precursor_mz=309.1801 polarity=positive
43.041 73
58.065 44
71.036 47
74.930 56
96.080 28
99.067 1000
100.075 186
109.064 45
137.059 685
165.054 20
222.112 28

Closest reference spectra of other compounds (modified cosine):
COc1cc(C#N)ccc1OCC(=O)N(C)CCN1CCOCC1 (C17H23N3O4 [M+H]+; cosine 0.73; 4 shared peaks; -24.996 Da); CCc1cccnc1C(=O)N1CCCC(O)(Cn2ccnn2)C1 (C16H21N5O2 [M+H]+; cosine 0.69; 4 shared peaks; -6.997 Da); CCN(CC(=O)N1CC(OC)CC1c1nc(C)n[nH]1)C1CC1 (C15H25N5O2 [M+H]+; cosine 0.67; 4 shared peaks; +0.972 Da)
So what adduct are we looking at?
[M+H]+
What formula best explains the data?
C16H24N2O4
Diagnostic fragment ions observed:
100.075 = methylene-morpholinium
Output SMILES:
COc1ccc(OCC(=O)NCCCN2CCOCC2)cc1
Compound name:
2-(4-methoxyphenoxy)-N-(3-morpholin-4-ylpropyl)acetamide
Instrument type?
Orbitrap ID-X
Energy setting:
NCE 60
